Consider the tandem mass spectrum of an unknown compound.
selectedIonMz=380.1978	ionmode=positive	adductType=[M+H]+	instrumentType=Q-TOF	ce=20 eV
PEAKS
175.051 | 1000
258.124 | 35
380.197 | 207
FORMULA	C22H25N3O3
GROUPS	amide; benzene ring; piperidine; imidazole
SMILES	Cc1cccc(C)c1OC1CCN(C(=O)c2ccc3c(c2)[nH]c(=O)n3C)CC1
NAME	5-[4-(2,6-dimethylphenoxy)piperidine-1-carbonyl]-1-methyl-2,3-dihydro-1H-1,3-benzodiazol-2-one
